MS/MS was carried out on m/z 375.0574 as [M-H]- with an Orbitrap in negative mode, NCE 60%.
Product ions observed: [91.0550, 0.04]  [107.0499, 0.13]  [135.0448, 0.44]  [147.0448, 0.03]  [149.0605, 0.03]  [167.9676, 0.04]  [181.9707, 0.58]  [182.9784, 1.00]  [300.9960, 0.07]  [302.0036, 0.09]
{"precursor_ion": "C18H16ClN2O3S-", "formula": "C18H17ClN2O3S", "rdbe": "11", "class": "Benzenoids > Benzene and substituted derivatives > Methoxybenzenes", "smiles": "COc1ccc(CCC(=O)Nc2nc3ccc(Cl)cc3s2)cc1OC"}
